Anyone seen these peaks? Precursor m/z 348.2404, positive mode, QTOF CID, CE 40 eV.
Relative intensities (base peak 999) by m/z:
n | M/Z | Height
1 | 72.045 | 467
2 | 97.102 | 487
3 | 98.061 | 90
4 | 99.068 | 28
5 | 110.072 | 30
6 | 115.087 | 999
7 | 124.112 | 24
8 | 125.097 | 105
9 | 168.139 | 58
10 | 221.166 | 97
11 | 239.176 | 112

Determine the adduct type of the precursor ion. [M+H]+
Can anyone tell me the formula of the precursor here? C18H30N5O2+
The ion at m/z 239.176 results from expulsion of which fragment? C5H7N3
Predicted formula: C18H29N5O2
Determine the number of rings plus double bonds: 7
Annotation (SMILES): CC(NC(=O)CC1CCCCC1)C(=O)NCCn1cnnc1C1CC1
